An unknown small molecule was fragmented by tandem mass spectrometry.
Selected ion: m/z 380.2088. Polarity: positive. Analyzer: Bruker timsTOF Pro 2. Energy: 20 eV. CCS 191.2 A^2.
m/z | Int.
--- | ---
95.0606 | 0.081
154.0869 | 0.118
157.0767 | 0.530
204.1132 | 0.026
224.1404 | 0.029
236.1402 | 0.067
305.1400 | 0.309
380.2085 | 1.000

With [M+H]+ as the ion type, we get M = 380.2088 - 1.0073 = 379.2015.
42 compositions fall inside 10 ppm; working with C21H25N5O2 (+1.8 ppm; RDBE 12).
MS2 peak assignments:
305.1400 C18H17N4O+, loss of C3H9NO
236.1402 C12H18N3O2+, loss of C9H8N2
157.0767 C10H9N2+, loss of C11H17N3O2
154.0869 C8H12NO2+, loss of C13H14N4
95.0606 C5H7N2+, loss of C16H19N3O2
Pretty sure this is COCCN1C(=O)CC(CNc2ccc3ccccc3n2)C1c1cnn(C)c1 - formula checks out as C21H25N5O2.
